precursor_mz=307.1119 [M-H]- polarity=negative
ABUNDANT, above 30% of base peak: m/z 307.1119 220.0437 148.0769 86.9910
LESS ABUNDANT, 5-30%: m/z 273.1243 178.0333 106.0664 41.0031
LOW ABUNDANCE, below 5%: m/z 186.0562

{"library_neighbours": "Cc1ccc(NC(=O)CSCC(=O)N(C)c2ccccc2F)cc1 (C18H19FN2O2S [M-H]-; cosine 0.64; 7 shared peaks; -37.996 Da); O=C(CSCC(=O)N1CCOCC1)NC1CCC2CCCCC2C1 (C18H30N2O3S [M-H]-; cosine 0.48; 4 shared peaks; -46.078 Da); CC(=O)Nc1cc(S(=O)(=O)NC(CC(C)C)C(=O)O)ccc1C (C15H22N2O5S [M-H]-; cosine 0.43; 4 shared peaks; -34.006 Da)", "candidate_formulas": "C15H20N2O3S (-0.9 ppm), C16H13FN6 (+2.0 ppm), C9H21N6O2PS (+2.4 ppm), C10H20F4N2O2S (+3.3 ppm); 21 CHNOPSFCl formulas within 5 ppm", "formula": "C15H20N2O3S", "neutral_losses": "C4H9NO (morpholine) to 220.0437", "smiles": "c1cc(NC(=O)CSCC(=O)N2CCOCC2)ccc1C", "instrument": "Orbitrap ID-X", "collision_energy": "NCE 20%"}
